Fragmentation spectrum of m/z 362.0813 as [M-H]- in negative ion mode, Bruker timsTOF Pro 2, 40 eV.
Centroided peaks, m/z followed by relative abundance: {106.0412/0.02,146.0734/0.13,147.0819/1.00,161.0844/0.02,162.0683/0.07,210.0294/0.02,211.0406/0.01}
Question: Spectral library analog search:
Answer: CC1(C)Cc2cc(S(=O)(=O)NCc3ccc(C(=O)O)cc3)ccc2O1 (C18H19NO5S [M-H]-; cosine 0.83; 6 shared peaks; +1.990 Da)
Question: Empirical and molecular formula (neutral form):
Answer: C16H17N3O5S
Question: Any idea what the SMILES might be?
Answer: CC1(C)Cc2cc(S(=O)(=O)NCc3ncc(C(=O)O)cn3)ccc2O1
